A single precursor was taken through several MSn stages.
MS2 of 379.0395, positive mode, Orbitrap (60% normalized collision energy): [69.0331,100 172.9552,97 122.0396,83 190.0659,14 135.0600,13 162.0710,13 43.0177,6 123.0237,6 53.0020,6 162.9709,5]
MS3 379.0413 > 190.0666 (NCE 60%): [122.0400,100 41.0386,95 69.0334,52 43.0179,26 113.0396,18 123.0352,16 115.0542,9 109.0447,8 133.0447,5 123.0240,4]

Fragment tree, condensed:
C18H14Cl2FN2O2+ -(C7H5Cl2NO)-> C11H9FNO+
{"adduct": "[M+H]+", "formula": "C18H13Cl2FN2O2", "smiles": "c1oc(-c2ccc(F)cc2)nc1CCNC(=O)c1cccc(Cl)c1Cl"}
